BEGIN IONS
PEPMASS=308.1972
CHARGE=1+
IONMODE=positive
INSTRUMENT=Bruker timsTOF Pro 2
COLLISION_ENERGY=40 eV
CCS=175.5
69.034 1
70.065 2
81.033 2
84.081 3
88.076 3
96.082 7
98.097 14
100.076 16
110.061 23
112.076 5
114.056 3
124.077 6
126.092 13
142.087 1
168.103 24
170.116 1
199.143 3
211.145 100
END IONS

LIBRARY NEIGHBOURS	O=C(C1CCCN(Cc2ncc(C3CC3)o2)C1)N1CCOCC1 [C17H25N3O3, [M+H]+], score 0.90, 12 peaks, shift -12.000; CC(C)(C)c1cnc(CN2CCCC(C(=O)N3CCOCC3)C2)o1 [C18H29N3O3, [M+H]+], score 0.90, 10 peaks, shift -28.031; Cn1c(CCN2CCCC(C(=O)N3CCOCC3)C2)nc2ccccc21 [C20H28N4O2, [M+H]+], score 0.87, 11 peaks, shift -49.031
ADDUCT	[M+H]+
FORMULA	C16H25N3O3
DIAGNOSTIC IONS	100.076 = methylene-morpholinium, 84.081 = tetrahydropyridinium (piperidine type)
GROUPS	amide; tertiary amine; piperidine; morpholine
SMILES	Cc1nc(CN2CCCC(C(=O)N3CCOCC3)C2)oc1C
